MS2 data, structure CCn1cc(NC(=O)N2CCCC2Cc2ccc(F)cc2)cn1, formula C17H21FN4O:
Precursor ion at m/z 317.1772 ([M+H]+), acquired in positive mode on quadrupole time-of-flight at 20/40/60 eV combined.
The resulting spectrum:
138.0666(100) C6H8N3O+ | 317.1775(50) C17H22FN4O+ | 110.0353(43) C4H4N3O+ | 180.1187(29) C11H15FN+ | 109.0451(26) C7H6F+ | 135.0610(7) C9H8F+ | 206.0979(6) C12H13FNO+ | 82.0399(4) C3H4N3+ | 163.0919(3) C11H12F+ | 115.0546(2) C9H7+
Collision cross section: 172.6
